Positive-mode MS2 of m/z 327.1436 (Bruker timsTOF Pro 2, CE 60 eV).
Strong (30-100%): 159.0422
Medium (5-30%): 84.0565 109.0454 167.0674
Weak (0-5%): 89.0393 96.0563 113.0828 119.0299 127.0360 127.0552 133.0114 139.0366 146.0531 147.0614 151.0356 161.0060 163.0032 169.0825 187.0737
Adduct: [M+H]+
Formula: C15H17F3N4O
Smiles: Cn1cnnc1CNC(=O)C(C)(C)c1cccc(C(F)(F)F)c1
